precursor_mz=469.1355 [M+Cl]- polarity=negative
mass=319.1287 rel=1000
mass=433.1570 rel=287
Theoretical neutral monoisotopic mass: 434.1667
Give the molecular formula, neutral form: C23H20F2N6O
What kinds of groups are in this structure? amide; aniline nitrogen; benzene ring; pyrazole; aryl fluoride
SMILES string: Cc1nn(-c2ccc(Nc3ccc(NC(=O)c4c(F)cccc4F)cc3)nn2)c(C)c1C
Which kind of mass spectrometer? Orbitrap ID-X
Which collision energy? NCE 20%
